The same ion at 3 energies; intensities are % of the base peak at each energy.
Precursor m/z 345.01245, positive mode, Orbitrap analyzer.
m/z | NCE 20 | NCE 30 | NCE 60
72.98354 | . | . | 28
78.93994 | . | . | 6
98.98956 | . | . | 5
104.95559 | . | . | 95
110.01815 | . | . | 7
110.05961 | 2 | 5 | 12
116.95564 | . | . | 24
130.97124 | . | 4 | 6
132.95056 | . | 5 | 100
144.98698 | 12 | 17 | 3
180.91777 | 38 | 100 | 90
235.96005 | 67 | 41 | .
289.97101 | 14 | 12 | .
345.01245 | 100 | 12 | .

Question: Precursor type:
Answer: [M+H]+
Question: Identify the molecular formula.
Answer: C13H13ClN2O3S2
Question: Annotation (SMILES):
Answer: O=S(=O)(c1ccc(Cl)s1)N1CC(Oc2ccnc(C)c2)C1
Question: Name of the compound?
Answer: 4-({1-[(5-chlorothiophen-2-yl)sulfonyl]azetidin-3-yl}oxy)-2-methylpyridine
